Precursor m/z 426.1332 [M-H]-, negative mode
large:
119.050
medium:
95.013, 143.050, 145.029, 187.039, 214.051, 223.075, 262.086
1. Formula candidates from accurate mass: C12H24ClFN9O3P (-1.8 ppm), C14H27ClF4N3O3P (-2.3 ppm), C26H21NO5 (-3.5 ppm); 94 CHNOPSFCl formulas within 5 ppm
2. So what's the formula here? C26H21NO5
3. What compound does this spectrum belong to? CMC2.24
4. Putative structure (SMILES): O=C(C=Cc1ccc(O)cc1)C(C(=O)C=Cc1ccc(O)cc1)C(=O)Nc1ccccc1
5. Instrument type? Orbitrap ID-X
6. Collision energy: 45% (normalized)
